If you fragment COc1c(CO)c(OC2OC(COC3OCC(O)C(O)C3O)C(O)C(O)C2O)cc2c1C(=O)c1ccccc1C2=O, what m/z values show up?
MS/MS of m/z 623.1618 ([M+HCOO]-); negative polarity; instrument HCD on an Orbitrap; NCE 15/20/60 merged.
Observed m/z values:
149.0456|3 = C5H9O5-
210.0316|29
236.0471|3 = C15H8O3-
238.0262|16 = C14H6O4-
253.0496|48 = C15H9O4-
268.0367|5 = C15H8O5-
283.0599|100 = C16H11O5-
